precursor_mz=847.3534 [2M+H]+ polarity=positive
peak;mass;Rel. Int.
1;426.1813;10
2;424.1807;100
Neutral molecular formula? C22H25N5O2S
Instrument: Bruker timsTOF Pro 2
Energy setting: 20 eV
CCS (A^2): 270.9
